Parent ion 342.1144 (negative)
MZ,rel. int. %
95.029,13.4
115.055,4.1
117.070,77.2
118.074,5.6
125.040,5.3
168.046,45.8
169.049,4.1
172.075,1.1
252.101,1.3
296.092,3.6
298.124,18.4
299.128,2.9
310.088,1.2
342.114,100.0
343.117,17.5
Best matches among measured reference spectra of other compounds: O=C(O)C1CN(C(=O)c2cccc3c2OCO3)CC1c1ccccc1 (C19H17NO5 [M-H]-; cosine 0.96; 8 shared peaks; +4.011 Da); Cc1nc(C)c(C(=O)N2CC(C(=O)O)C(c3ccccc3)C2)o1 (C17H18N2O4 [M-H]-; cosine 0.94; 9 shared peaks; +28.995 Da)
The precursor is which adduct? [M-H]-
Formula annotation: C19H18FNO4
Major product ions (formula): 298.124 C18H17FNO2-; 168.046 C8H7FNO2-; 125.040 C7H6FO-; 117.070 C9H9-; 95.029 C6H4F-
Neutral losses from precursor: CO2 (carbon dioxide) to 298.124
What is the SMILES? COc1ccc(F)cc1C(=O)N1CC(C(=O)O)C(c2ccccc2)C1
Instrument: Bruker timsTOF Pro 2
Which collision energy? stepped 20/40/60 eV
CCS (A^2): 191.7
